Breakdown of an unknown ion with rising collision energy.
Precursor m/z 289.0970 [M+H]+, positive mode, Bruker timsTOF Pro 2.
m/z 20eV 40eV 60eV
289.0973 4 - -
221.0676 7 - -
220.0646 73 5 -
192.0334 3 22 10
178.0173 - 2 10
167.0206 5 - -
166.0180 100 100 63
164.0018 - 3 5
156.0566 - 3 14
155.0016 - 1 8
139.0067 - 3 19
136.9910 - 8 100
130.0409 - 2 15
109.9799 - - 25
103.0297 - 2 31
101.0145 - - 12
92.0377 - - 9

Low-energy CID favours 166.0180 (C7H5ClN3+), whereas high-energy CID favours 136.9910 (C6H2ClN2+).
{"fragments": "220.0646 C11H11ClN3+, 192.0334 C9H7ClN3+, 178.0173 C8H5ClN3+, 166.0180 C7H5ClN3+, 139.0067 C6H4ClN2+, 136.9910 C6H2ClN2+, 130.0409 C7H4N3+, 109.9799 C5HClN+", "formula": "C13H13ClN6", "smiles": "N#Cc1cnc(N2CCC(n3cncn3)CC2)c(Cl)c1"}
